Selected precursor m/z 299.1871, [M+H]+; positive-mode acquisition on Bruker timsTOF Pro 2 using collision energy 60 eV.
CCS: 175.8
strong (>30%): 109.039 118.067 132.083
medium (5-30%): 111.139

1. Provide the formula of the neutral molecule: C17H22N4O
2. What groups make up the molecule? amide; aniline nitrogen; benzene ring; piperazine; pyrazole
3. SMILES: Cc1cccc(N2CCN(C(=O)c3cn[nH]c3C)CC2)c1C
4. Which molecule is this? 1-(2,3-dimethylphenyl)-4-(5-methyl-1H-pyrazole-4-carbonyl)piperazine
